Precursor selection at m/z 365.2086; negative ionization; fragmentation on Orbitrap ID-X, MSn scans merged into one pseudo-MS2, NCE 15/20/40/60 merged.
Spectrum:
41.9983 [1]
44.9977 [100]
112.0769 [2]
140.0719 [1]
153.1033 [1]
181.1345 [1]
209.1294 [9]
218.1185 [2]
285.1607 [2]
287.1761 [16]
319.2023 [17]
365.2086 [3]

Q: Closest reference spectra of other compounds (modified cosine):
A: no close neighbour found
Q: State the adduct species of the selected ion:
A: [M+HCOO]-
Q: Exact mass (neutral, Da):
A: 320.2100
Q: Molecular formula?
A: C18H28N2O3
Q: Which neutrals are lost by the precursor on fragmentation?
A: CH2O2 (formic acid from the adduct) to 319.2023
Q: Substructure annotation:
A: amide, alcohol, methoxy, secondary amine, benzene ring, pyrrolidine
Q: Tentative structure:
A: COC(C1CCCN1)C(C)C(=O)NC(C)C(O)c1ccccc1
Q: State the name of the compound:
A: Dap-NE
